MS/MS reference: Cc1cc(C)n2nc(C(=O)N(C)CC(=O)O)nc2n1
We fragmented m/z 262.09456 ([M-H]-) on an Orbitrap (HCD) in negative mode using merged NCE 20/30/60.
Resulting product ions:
LOW, below 5%: [41.01404]
MID, 5-30%: [105.04536,218.10432,262.09384]
HIGH, above 30% of base peak: [66.00924,147.06714]
